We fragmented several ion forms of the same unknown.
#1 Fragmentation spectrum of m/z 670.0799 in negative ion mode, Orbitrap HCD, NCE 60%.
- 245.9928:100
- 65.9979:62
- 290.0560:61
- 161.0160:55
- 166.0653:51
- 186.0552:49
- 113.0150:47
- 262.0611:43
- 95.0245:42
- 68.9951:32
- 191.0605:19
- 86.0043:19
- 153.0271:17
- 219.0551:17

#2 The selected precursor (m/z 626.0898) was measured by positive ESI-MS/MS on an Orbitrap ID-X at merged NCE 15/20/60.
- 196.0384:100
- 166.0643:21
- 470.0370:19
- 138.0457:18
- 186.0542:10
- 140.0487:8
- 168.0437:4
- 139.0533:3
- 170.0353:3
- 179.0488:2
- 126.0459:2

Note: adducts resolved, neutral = 625.0817 from 670.0799 as [M+HCOO]-; 625.0825 from 626.0898 as [M+H]+.
Q: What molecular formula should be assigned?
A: C26H17ClF9N3O3
Q: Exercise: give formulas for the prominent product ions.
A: from the [M+H]+ precursor, 166.0643 C12H8N+
Q: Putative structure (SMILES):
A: Clc1cc(C(F)(F)F)cc(C2(C(F)(F)F)CC(c3ccc(C(=O)NCC(=O)NCC(F)(F)F)c4ccccc34)=NO2)c1
Q: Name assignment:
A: Afoxolaner
